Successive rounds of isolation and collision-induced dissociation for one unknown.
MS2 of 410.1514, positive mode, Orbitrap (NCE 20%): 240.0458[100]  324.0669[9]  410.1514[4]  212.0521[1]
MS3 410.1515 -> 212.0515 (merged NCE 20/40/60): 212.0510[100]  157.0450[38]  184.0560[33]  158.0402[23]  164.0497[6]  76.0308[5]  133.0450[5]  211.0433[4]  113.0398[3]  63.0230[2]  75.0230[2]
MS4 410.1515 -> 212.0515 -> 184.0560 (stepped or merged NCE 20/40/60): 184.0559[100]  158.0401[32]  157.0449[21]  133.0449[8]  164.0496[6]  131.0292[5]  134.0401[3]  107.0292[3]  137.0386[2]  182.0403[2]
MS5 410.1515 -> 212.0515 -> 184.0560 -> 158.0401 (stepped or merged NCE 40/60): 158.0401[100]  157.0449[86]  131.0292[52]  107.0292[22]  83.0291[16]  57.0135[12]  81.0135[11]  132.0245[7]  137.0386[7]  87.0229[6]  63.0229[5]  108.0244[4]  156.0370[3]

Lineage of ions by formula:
C22H21FN3O4+ -(C9H14N2O3)-> C13H7FNO+ -(CO)-> C12H7FN+ -(C2H2)-> C10H5FN+
Adduct: [M+H]+
Formula: C22H20FN3O4
Smiles: O=C(c1ccc(-c2nc3ccc(F)cc3o2)cc1)N1CCN(C(=O)C2(O)CC2)CC1
